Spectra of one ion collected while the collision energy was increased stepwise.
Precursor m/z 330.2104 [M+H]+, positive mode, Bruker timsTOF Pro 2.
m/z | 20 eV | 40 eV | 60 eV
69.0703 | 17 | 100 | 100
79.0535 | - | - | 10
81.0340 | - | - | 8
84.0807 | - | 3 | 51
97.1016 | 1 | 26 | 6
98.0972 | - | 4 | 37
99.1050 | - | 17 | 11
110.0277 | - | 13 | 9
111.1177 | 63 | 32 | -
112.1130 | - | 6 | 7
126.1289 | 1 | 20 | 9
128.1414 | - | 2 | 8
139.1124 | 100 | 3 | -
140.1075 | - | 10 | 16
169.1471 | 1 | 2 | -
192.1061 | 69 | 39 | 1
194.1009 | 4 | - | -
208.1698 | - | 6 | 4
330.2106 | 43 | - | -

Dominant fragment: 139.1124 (C9H15O+) at low energy, 69.0703 (C5H9+) at high energy.
Fragments	192.1061 C8H18NO2S+, 140.1075 C8H14NO+, 139.1124 C9H15O+, 126.1289 C8H16N+, 111.1177 C8H15+, 99.1050 C6H13N+, 98.0972 C6H12N+, 97.1016 C7H13+
Formula	C17H31NO3S
Smiles	CCC1(CC)CN(C(=O)CC2CCCCCC2)CCS1(=O)=O
